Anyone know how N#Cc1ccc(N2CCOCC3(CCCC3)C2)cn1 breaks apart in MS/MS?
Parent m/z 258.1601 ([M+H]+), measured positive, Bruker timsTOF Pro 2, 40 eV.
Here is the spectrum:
strong (>30%): 119.048 119.061 [C7H7N2+] 146.072 [C8H8N3+] 258.161 [C15H20N3O+]
medium (5-30%): 92.038 [C5H4N2+] 92.050 [C6H6N+] 93.045 [C5H5N2+] 95.086 [C7H11+] 105.046 [C6H5N2+] 118.053 [C7H6N2+] 120.058 129.045 [C8H5N2+] 132.057 [C7H6N3+] 144.056 [C8H6N3+] 148.087 [C8H10N3+] 160.088 [C9H10N3+] 162.067 [C8H8N3O+] 164.082 [C8H10N3O+] 176.083 [C9H10N3O+] 214.135 [C13H16N3+]
